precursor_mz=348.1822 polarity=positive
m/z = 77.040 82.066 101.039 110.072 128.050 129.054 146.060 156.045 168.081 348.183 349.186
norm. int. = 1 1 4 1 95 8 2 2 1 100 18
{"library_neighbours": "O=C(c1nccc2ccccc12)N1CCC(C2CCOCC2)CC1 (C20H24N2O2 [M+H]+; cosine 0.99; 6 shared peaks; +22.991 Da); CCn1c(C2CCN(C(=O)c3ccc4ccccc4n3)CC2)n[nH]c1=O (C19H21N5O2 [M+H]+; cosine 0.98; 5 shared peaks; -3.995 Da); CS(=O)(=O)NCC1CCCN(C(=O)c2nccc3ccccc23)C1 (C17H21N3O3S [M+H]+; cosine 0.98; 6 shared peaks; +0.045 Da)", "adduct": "[M+H]+", "formula": "C20H21N5O", "fragments": "128.050 C9H6N+", "smiles": "O=C(c1ccc2ccccc2n1)N1CCC(c2nncn2C2CC2)CC1", "instrument": "Bruker timsTOF Pro 2", "collision_energy": "stepped 20/40/60 eV", "ccs": "256.5"}
